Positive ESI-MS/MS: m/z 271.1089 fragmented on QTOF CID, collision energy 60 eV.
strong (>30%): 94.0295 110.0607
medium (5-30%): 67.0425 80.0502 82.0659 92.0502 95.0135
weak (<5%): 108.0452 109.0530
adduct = [M+H]+
formula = C15H14N2O3
smiles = Cc1ccc(OCc2nc(-c3ccco3)oc2C)cn1
name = 5-{[2-(furan-2-yl)-5-methyl-1,3-oxazol-4-yl]methoxy}-2-methylpyridine
